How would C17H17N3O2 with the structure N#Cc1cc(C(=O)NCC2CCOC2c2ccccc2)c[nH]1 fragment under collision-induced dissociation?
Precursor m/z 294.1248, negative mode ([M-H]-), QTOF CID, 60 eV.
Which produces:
90.023 : 29 (C5H2N2-)
91.031 : 100 (C5H3N2-)
116.027 : 6 (C6H2N3-)
118.018 : 3 (C6H2N2O-)
